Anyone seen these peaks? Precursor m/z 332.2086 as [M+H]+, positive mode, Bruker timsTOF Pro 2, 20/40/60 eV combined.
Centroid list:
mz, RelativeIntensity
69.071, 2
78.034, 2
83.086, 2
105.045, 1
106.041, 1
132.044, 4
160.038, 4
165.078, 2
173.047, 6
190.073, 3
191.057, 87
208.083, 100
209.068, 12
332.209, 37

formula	C17H25N5O2
smiles	C1(C(CC)NC(=O)c2nc3ncc(CCO)cn3n2)CCCCC1
